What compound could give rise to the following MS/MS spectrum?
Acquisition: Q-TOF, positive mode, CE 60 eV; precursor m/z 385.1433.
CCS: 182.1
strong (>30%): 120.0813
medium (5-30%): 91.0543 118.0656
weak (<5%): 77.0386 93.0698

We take [M+H]+, so the intact neutral weighs 385.1433 - 1.0073 = 384.1360 Da.
128 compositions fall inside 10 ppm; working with C17H24N2O6S (+1.3 ppm; RDBE 7).
Peak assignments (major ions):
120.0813 C8H10N+, loss of C9H15NO6S
118.0656 C8H8N+, loss of C9H17NO6S
91.0543 C7H7+, loss of C10H18N2O6S
Correct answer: Cc1ccccc1N(CC(=O)NC1(CC(=O)O)CCOCC1)S(C)(=O)=O with formula C17H24N2O6S
